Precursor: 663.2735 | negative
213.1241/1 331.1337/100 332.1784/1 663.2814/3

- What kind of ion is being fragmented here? [2M-H]-
- Molecular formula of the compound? C14H24N2O5S
- Contained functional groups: carboxylic acid, sulfone, urea, piperidine
- What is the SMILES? C1C(N(C)C(=O)N2CCC(CCC(=O)O)CC2)CCS1(=O)=O
- Which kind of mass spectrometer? Bruker timsTOF Pro 2
- Which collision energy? 20 eV
- CCS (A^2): 249.4
